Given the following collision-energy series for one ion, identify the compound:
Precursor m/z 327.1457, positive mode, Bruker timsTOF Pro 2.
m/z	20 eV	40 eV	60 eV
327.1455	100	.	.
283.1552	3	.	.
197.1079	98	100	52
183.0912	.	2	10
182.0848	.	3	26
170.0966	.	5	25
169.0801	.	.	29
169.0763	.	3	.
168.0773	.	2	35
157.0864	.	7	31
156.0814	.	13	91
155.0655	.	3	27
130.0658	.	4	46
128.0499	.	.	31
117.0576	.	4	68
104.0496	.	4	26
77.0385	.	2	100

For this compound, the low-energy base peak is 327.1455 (C17H19N4O3+) and the high-energy base peak is 77.0385 (C6H5+).
Adduct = [M+H]+
Formula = C17H18N4O3
Smiles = COCc1nn(Cc2nn(-c3ccccc3)c3c2CCC3)c(=O)o1
